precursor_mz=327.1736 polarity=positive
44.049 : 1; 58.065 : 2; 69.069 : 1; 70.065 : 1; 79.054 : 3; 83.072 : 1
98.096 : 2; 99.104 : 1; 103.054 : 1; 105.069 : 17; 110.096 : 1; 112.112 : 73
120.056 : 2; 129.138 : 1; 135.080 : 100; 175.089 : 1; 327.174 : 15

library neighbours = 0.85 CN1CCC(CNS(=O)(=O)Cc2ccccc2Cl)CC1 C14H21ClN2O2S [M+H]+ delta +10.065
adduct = [M+H]+
candidate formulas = C16H26N2O3S (-0.3 ppm), C14H20F2N6O (-1.0 ppm), C13H24F2N2O5 (+3.1 ppm), C18H27ClO3 (+4.4 ppm), C9H23FN8O2S (+4.5 ppm); 20 CHNOPSFCl formulas within 5 ppm
formula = C16H26N2O3S
fragments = 135.080 C9H11O+; 112.112 C7H14N+; 105.069 C8H9+
groups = methoxy; tertiary amine; sulfonamide; benzene ring; piperidine
smiles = COc1ccc(CCS(=O)(=O)NCC2CCN(C)CC2)cc1
instrument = Orbitrap ID-X
collision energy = NCE 45
